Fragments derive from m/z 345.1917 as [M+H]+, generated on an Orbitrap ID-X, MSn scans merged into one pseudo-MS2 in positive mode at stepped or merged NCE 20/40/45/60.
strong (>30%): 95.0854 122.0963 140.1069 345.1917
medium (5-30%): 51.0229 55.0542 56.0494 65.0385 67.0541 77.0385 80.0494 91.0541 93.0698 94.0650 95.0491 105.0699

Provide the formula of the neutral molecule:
C18H24N4O3
Main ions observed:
140.1069 C8H14NO+; 122.0963 C8H12N+; 105.0699 C8H9+; 95.0854 C7H11+; 94.0650 C6H8N+; 91.0541 C7H7+; 56.0494 C3H6N+; 55.0542 C4H7+
To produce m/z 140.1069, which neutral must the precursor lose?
C10H11N3O2
Assigned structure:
CC1(c2cccc(NC(=O)CCC3CCNCC3)c2)NC(=O)NC1=O
